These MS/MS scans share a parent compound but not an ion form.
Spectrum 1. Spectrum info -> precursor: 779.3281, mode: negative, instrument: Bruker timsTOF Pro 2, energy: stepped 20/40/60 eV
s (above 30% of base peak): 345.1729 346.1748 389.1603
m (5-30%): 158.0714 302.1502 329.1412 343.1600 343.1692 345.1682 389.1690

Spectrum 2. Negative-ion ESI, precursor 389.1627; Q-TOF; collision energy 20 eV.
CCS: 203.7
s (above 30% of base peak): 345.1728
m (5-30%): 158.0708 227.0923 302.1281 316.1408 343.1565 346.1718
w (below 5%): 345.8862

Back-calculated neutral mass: 390.1677 from 779.3281 as [2M-H]-, 390.1700 from 389.1627 as [M-H]-.
{"formula": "C22H22N4O3", "fragments": "from the [M-H]- precursor, 345.1728 C21H21N4O-, 343.1565 C21H19N4O-, 302.1281 C19H16N3O-, 227.0923 C12H11N4O-, 158.0708 C9H8N3-", "name": "1-[2-methyl-4-(1H-1,2,4-triazol-1-yl)benzoyl]-4-phenylpiperidine-4-carboxylic acid", "smiles": "Cc1cc(-n2cncn2)ccc1C(=O)N1CCC(C(=O)O)(c2ccccc2)CC1"}
